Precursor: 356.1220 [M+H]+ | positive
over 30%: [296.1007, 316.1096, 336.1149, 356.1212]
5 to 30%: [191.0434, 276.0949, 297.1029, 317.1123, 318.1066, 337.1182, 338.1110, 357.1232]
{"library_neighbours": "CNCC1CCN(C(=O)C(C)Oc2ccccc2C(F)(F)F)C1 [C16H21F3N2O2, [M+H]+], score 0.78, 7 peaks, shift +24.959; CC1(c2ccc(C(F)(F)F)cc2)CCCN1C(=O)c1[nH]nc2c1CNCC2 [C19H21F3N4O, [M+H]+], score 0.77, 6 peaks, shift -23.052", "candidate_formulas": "C16H16F3N3O3 (+1.0 ppm), C13H18ClN7O3 (-3.5 ppm), C14H15F6N3O (+7.9 ppm); 88 CHNOPSFCl formulas within 10 ppm", "formula": "C16H16F3N3O3", "fragments": "336.1149 C16H16F2N3O3+; 316.1096 C16H15FN3O3+; 296.1007 C14H13F3N3O+", "neutral_losses": "FH (hydrogen fluoride) to 336.1149, C2H4O2 (acetic acid) to 296.1007", "smiles": "CCn1ncc(C(=O)Nc2ccc(CCC(=O)O)cc2)c1C(F)(F)F", "instrument": "Bruker timsTOF Pro 2", "collision_energy": "20 eV", "ccs": "182.6"}
